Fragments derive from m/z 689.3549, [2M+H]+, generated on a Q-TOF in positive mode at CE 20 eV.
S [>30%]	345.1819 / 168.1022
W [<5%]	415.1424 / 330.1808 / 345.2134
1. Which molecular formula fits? C19H24N2O4
2. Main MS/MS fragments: 345.1819 C19H25N2O4+, 168.1022 C9H14NO2+
3. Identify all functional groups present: carboxylic acid, amide, lactam, benzene ring
4. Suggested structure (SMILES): C1(NC(=O)CN2CCCCCCC2=O)CC(C(=O)O)c2ccccc21
5. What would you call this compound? 3-[2-(2-oxoazocan-1-yl)acetamido]-2,3-dihydro-1H-indene-1-carboxylic acid
